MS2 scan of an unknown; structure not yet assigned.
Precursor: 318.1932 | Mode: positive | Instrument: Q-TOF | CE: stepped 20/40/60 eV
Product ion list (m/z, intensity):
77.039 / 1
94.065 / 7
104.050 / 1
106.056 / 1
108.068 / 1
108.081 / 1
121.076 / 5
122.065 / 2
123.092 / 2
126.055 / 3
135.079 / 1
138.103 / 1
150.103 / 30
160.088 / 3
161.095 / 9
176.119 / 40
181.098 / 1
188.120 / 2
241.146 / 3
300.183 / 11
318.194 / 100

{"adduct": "[M+H]+", "neutral_mass": "317.1852", "fragments": "300.183 C16H22N5O+, 176.119 C10H14N3+, 150.103 C8H12N3+", "neutral_losses": "H2O (water) to 300.183", "formula": "C16H23N5O2", "rdbe": "8", "smiles": "CCc1cc(C)nc(N2CC(N3CC(C(=O)NC)CC3=O)C2)n1", "name": "1-[1-(4-ethyl-6-methylpyrimidin-2-yl)azetidin-3-yl]-N-methyl-5-oxopyrrolidine-3-carboxamide"}
